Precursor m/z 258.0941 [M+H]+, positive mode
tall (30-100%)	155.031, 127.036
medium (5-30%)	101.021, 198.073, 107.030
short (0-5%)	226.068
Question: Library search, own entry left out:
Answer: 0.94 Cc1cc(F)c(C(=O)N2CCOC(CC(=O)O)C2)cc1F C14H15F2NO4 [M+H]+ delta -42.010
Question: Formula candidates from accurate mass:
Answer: C12H13F2NO3 (+1.8 ppm), C9H20ClNO3S (+6.2 ppm), C10H10F3N5 (-7.8 ppm), C7H16FN3O4S (+8.8 ppm); 18 CHNOPSFCl formulas within 10 ppm
Question: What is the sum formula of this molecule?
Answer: C12H13F2NO3
Question: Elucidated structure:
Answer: COC(=O)C(C)NC(=O)c1cc(C)c(F)cc1F
Question: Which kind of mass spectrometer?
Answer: Bruker timsTOF Pro 2
Question: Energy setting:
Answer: stepped 20/40/60 eV
Question: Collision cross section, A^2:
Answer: 150.8
